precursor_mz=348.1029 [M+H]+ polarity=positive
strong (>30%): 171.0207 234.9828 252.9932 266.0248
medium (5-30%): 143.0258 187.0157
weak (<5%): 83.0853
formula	C15H22ClNO4S
precursor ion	C15H23ClNO4S+
fragments	266.0248 C9H13ClNO4S+, 234.9828 C8H8ClO4S+, 171.0207 C8H8ClO2+, 143.0258 C7H8ClO+
groups	methoxy; sulfonamide; benzene ring; aryl chloride
name	4-chloro-N-cyclohexyl-2,5-dimethoxy-N-methylbenzenesulfonamide
smiles	COc1cc(S(=O)(=O)N(C)C2CCCCC2)c(OC)cc1Cl
instrument	Orbitrap ID-X
collision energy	20% (normalized)
